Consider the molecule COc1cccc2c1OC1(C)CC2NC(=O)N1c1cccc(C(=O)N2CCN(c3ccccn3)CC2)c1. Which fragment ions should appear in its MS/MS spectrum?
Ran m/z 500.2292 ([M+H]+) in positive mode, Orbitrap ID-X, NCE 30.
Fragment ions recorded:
160.076   0.04 "C10H10NO+"
164.118   0.03 "C9H14N3+"
175.076   1.00 "C11H11O2+"
283.156   0.04 "C16H19N4O+"
294.113   0.08 "C18H16NO3+"
307.156   0.04 "C18H19N4O+"
323.187   0.39 "C19H23N4O+"
333.172   0.03 "C20H21N4O+"
355.129   0.03
500.230   0.04 "C28H30N5O4+"
